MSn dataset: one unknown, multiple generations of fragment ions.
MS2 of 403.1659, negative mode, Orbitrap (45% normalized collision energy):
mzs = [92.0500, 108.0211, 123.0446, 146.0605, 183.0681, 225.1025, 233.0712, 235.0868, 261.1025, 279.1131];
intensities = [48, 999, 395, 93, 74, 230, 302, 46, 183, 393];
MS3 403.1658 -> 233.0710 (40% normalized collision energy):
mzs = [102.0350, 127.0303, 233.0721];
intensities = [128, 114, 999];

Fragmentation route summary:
C24H23N2O4- -(C9H14O3)-> C15H9N2O-
adduct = [M-H]-
formula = C24H24N2O4
smiles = COc1ccc(OC(C)C(=O)Nc2ccccc2C(=O)NCc2ccccc2)cc1
